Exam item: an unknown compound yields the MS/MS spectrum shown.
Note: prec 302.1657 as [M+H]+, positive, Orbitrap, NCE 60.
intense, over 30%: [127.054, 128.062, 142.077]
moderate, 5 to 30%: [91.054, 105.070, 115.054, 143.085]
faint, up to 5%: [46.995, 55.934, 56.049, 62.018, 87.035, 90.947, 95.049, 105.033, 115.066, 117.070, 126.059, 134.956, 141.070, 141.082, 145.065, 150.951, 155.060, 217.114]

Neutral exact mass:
301.1590
Report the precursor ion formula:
C17H21FN3O+
Determine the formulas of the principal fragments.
145.065 C10H9O+; 143.085 C11H11+; 142.077 C6H9FN3+; 128.062 C5H7FN3+; 127.054 C10H7+; 115.054 C9H7+; 105.070 C8H9+; 91.054 C7H7+
Which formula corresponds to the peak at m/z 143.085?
C11H11+
Proposed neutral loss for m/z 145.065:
C7H12FN3
Determine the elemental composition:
C17H20FN3O
Hydrogen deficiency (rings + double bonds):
9
Key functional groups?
alcohol; aniline nitrogen; benzene ring; pyrimidine; aryl fluoride
Structure, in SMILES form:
CCc1ncnc(NCC2(c3ccccc3)CC(O)C2)c1F
